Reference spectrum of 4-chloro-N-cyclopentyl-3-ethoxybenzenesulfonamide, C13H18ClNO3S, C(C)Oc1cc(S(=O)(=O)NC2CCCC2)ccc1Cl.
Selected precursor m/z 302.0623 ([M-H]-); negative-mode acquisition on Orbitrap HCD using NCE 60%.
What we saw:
above 30% of base peak: [189.950 [C6H3ClO3S-],153.011 [C8H6ClO-],149.047,141.983,126.995 [C6H4ClO-],125.988 [C6H3ClO-],64.970 [HO2S-],63.962 [O2S-]]
